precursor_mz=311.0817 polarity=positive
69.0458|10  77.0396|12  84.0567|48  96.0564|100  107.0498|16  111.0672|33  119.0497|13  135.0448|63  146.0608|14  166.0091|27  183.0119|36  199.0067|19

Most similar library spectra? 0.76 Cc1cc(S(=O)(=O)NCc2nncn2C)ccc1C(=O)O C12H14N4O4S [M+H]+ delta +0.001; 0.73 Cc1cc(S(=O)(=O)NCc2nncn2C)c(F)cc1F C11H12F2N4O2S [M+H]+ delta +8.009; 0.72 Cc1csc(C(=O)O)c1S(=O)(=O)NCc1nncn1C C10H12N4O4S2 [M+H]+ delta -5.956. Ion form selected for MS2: [M+H]+. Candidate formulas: C12H12ClFN6O (-0.3 ppm), C8H17ClF2N2O6 (+0.3 ppm), C12H14N4O4S (+2.7 ppm), C9H15F5N2O2S (-9.7 ppm), C8H7F5N8 (+9.8 ppm); 66 CHNOPSFCl formulas within 10 ppm. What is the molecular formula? C12H14N4O4S. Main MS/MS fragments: 183.0119 C8H7O3S+; 135.0448 C8H7O2+; 111.0672 C4H7N4+; 96.0564 C4H6N3+; 84.0567 C3H6N3+. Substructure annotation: carboxylic acid; sulfonamide; benzene ring. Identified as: 4-methyl-2-{[(4-methyl-4H-1,2,4-triazol-3-yl)methyl]sulfamoyl}benzoic acid. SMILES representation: Cc1ccc(C(=O)O)c(S(=O)(=O)NCc2nncn2C)c1. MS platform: Bruker timsTOF Pro 2. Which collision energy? 40 eV. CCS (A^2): 167.8.
